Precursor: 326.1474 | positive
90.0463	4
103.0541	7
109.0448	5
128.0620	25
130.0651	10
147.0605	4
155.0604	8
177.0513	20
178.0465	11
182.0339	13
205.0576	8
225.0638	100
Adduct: [M+H]+
Formula: C16H18F3N3O
Fragments: 225.0638 C11H8F3N2+; 205.0576 C11H7F2N2+; 178.0465 C10H6F2N+; 155.0604 C10H7N2+; 130.0651 C9H8N+; 103.0541 C8H7+
Groups: secondary amine, benzene ring, pyrazole, trifluoromethyl
Smiles: FC(F)(F)c1ccn(-c2ccc(CNC3CCOCC3)cc2)n1
Name: N-({4-[3-(trifluoromethyl)-1H-pyrazol-1-yl]phenyl}methyl)oxan-4-amine
Instrument: Orbitrap ID-X
Collision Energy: NCE 60%
